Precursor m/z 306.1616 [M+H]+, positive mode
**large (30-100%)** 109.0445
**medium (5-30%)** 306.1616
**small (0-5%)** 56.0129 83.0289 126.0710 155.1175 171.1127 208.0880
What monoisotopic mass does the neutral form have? 305.1540. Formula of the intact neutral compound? C16H20FN3O2. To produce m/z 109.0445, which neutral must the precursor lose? C9H15N3O2. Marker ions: 109.0445 = fluorobenzyl. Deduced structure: CCC(C)Cc1nc(CC(=O)NCc2ccccc2F)no1. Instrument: Orbitrap ID-X. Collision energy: merged NCE 20/30/60.
